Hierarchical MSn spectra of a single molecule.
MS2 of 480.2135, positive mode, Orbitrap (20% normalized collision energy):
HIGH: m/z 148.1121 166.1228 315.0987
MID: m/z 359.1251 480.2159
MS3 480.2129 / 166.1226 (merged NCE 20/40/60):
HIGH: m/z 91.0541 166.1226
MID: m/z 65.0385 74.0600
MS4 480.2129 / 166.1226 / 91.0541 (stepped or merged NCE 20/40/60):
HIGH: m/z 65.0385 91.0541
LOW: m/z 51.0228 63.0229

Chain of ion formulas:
C26H30N3O6+, minus C16H14N2O5 gives C10H16NO+, minus C3H9NO gives C7H7+
Q: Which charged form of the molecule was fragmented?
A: [M+H]+
Q: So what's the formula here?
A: C26H29N3O6
Q: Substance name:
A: Nicardipine
Q: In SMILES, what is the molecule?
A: COC(=O)C1=C(C)NC(C)=C(C(=O)OCCN(C)Cc2ccccc2)C1c1cccc([N+](=O)[O-])c1
